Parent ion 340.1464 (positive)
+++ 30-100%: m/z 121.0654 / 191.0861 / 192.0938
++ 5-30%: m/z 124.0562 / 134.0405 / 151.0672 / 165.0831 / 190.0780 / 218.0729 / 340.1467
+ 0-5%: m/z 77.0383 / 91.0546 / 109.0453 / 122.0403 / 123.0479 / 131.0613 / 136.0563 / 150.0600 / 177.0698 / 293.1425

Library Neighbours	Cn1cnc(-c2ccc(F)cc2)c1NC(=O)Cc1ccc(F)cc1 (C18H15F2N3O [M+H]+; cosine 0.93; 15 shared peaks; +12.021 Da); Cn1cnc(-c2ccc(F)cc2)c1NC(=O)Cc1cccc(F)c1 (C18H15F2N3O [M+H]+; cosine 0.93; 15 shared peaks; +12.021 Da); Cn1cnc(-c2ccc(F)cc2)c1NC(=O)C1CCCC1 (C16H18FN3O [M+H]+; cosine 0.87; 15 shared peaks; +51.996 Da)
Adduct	[M+H]+
Neutral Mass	339.1383
Formula	C19H18FN3O2
Precursor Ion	C19H19FN3O2+
Fragments	218.0729 C11H9FN3O+, 192.0938 C10H11FN3+, 190.0780 C10H9FN3+
Diagnostic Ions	77.0383 = phenyl
Smiles	C(C(=O)Nc1c(-c2ccc(F)cc2)ncn1C)c1ccc(OC)cc1
Name	N-[4-(4-fluorophenyl)-1-methyl-1H-imidazol-5-yl]-2-(4-methoxyphenyl)acetamide
Instrument	Bruker timsTOF Pro 2
Collision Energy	40 eV
Ccs	177.5
